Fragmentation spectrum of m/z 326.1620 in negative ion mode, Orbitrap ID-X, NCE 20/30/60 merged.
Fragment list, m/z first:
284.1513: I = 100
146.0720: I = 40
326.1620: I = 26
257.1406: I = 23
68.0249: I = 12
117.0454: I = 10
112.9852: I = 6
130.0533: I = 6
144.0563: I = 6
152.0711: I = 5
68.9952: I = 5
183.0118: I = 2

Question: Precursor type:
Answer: [M-H]-
Question: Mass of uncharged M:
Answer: 327.1695
Question: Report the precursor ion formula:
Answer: C17H20N5O2-
Question: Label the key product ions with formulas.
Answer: 284.1513 C15H18N5O-, 257.1406 C14H17N4O-, 146.0720 C8H8N3-, 117.0454 C7H5N2-, 68.0249 C2H2N3-
Question: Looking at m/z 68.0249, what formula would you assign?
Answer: C2H2N3-
Question: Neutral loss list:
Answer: C2H2O (ketene) to 284.1513
Question: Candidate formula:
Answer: C17H21N5O2
Question: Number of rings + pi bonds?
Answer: 10
Question: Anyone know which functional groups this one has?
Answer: amide; benzene ring; piperidine
Question: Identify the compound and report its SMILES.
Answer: CC(=O)N1CCCCC1C(=O)NCc1cccc(-n2cncn2)c1
